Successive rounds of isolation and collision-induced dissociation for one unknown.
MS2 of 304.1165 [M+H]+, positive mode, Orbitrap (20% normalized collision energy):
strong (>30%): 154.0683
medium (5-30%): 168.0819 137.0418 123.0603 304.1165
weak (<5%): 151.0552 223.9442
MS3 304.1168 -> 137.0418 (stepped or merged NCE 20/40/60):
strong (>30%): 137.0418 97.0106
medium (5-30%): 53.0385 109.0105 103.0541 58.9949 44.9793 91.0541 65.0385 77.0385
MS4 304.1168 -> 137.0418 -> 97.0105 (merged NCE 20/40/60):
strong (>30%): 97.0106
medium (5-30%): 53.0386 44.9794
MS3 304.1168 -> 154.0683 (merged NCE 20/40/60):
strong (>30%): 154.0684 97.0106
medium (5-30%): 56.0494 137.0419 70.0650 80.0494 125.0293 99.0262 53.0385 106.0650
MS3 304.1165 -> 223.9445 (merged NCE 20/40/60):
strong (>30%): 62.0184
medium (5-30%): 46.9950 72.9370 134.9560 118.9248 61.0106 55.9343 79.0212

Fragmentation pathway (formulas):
C17H19FNOS+ -(C9H10FNO)-> C8H9S+ -(C3H4)-> C5H5S+
C17H19FNOS+ -(C9H7FO)-> C8H12NS+
Based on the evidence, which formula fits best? C17H18FNOS. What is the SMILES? O=C(CCc1ccccc1F)NCC1(c2ccsc2)CC1.
